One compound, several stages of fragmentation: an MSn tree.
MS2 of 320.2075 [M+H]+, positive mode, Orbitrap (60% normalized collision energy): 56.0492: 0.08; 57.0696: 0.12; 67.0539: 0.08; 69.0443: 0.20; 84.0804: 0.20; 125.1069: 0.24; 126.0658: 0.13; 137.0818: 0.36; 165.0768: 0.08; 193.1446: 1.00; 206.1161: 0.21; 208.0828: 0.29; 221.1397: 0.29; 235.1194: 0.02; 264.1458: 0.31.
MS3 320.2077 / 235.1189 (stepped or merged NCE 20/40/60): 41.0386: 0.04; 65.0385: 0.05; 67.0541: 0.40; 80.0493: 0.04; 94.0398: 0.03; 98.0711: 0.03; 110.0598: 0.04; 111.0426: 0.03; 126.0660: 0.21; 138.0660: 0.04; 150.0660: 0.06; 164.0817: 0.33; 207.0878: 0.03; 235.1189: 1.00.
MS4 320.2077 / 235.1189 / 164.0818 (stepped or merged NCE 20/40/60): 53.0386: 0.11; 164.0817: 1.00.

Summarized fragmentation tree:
C16H26N5O2+, minus C5H11N gives C11H15N4O2+
1. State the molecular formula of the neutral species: C16H25N5O2
2. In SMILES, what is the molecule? CC(C)Cn1c(=O)c2c(nc3n2CCN3CC(C)C)n(C)c1=O
